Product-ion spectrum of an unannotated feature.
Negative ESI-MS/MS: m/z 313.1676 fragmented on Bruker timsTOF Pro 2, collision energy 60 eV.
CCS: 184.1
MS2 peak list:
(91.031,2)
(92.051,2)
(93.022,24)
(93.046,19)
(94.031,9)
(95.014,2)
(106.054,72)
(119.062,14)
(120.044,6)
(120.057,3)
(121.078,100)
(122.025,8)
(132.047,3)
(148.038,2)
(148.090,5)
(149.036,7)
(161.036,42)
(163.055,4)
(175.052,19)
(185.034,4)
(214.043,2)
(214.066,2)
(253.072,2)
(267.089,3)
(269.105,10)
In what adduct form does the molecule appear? [M-H]-
Peak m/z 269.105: C14H13N4O2-
Precursor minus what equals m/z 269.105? C3H8
What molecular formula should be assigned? C17H22N4O2
Total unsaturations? 9
Name: 3-[4-(1H-imidazol-2-yl)piperidine-1-carbonyl]-5-(propan-2-yloxy)pyridine
In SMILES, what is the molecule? CC(C)Oc1cncc(C(=O)N2CCC(c3ncc[nH]3)CC2)c1
